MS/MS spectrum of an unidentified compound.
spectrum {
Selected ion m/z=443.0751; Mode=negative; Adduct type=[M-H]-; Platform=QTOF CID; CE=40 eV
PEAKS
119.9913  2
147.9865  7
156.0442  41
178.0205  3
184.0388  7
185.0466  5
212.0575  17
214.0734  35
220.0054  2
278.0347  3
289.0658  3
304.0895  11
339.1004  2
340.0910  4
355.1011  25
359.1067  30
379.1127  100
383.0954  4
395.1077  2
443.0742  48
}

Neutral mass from [M-H]-: 443.0751 + 1.0073 = 444.0824 Da.
Taking C16H15F3N6O4S from the 360 candidates at 10 ppm (-0.9 ppm error, RDBE 11).
Annotated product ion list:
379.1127 C16H14F3N6O2-, loss of sulfur dioxide (O2S)
359.1067 C16H13F2N6O2-, loss of FHO2S
214.0734 C10H8N5O-, loss of C6H6F3NO3S
212.0575 C10H6N5O-, loss of C6H8F3NO3S
185.0466 C9H5N4O-, loss of C7H9F3N2O3S
Formula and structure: C16H15F3N6O4S; CN(C(=O)c1ccc2c(c1)S(=O)(=O)Nc1ncnn1-2)C1CCN(CC(F)(F)F)C1=O
